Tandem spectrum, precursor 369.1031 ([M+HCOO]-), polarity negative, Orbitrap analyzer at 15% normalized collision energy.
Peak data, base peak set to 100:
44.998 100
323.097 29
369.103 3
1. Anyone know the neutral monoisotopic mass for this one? 324.1045
2. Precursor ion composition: C18H17N4O3S-
3. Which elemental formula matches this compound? C17H16N4OS
4. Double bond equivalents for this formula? 12
5. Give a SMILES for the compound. O=C(NCc1cccs1)NCc1cccnc1-c1cccnc1
